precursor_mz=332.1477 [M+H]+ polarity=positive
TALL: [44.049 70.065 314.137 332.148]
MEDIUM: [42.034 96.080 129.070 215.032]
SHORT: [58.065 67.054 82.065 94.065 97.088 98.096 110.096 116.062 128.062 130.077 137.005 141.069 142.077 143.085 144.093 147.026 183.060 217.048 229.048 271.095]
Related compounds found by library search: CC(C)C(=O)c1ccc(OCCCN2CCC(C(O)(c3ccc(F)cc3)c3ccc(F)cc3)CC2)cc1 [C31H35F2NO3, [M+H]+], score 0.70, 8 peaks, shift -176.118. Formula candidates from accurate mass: C8H23Cl2N9O (+0.5 ppm), C19H22FNOS (-0.6 ppm), C12H26ClNO7 (+1.9 ppm); 23 CHNOPSFCl formulas within 5 ppm. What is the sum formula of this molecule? C19H22FNOS. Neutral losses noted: H2O (water) to 314.137. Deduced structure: CN1CCC(C(O)c2ccccc2Sc2ccccc2F)CC1. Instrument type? Orbitrap ID-X, MSn scans merged into one pseudo-MS2. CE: merged NCE 20/30/40/60.
